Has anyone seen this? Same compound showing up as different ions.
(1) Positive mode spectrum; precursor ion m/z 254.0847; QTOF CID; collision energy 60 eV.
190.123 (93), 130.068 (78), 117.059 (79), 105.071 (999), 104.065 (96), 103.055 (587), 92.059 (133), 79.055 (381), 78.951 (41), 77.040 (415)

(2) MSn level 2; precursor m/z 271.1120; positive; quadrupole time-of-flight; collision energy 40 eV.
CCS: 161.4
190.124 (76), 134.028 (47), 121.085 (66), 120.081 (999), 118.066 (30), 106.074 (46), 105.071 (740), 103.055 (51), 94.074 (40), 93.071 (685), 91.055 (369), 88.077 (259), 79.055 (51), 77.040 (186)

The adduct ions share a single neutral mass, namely 270.1040 from 254.0847 as [M+H-NH3]+, 270.1047 from 271.1120 as [M+H]+.
1. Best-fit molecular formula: C12H18N2O3S
2. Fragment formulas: from the [M+H-NH3]+ precursor, 105.071 C8H9+, 103.055 C8H7+, 79.055 C6H7+, 77.040 C6H5+
3. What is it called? 1-{2-[(morpholine-4-sulfonyl)methyl]phenyl}methanamine
4. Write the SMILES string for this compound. NCc1ccccc1CS(=O)(=O)N1CCOCC1
